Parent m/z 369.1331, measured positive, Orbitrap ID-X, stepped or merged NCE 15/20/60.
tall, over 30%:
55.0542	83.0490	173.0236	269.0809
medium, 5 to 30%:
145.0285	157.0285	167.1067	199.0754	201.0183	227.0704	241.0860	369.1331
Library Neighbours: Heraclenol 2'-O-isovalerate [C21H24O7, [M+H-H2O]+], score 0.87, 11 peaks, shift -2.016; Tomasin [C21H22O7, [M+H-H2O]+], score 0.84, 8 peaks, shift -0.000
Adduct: [M+H-H2O]+
Formula: C21H22O7
Smiles: CC=C(C)C(=O)OC(C)(C)C(O)COc1c2occc2cc2ccc(=O)oc12
